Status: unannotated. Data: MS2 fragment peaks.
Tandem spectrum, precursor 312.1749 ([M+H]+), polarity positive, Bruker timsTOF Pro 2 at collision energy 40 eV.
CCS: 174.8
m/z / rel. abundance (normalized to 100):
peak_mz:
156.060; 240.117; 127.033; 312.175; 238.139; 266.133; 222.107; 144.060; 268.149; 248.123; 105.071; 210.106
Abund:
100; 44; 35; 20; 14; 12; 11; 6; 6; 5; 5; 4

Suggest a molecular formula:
C15H25N3O2S
What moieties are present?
alcohol; aniline nitrogen; piperidine
Structure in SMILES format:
CCCc1nnc(N2CCC3(CC2)C(O)CC3OCC)s1
Proposed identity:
3-ethoxy-7-(5-propyl-1,3,4-thiadiazol-2-yl)-7-azaspiro[3.5]nonan-1-ol
